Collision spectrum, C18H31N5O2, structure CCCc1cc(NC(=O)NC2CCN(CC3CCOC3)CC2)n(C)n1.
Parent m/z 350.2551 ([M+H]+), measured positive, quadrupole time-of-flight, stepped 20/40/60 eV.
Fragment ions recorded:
Big peaks (> 30 %) at m/z 211.1446 [C11H19N2O2+], 140.1187 [C7H14N3+], 166.0979 [C8H12N3O+], 350.2560 [C18H32N5O2+], 139.0871 [C7H11N2O+].
Mid-size peaks (5–30 %) at m/z 124.0511 [C5H6N3O+], 98.0968 [C6H12N+], 185.1653 [C10H21N2O+], 98.0716 [C4H8N3+].
Small peaks (≤ 5 %) at m/z 125.0714 [C6H9N2O+], 111.0795 [C7H11O+], 168.1396 [C10H18NO+].
